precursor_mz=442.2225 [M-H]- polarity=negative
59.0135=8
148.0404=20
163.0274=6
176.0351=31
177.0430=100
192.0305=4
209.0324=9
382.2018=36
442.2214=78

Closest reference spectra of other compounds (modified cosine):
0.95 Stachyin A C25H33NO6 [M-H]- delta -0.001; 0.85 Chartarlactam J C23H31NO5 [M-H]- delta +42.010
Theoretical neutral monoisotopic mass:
443.2308
What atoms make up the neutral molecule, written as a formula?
C25H33NO6
Major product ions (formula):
382.2018 C23H28NO4-; 177.0430 C9H7NO3-; 176.0351 C9H6NO3-; 148.0404 C8H6NO2-; 59.0135 C2H3O2-
Informative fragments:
59.0135 = acetate or sugar cross-ring ion
Which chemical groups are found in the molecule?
ester; lactam; phenol; alcohol; benzene ring
What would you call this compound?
Chartarlactam K
Structure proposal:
CC(=O)OC1C(O)CC2(C)C(CCC(C)C23Cc2c(O)cc4c(c2O3)CNC4=O)C1(C)C
Instrument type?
Orbitrap ID-X
Which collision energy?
NCE 20/60 merged
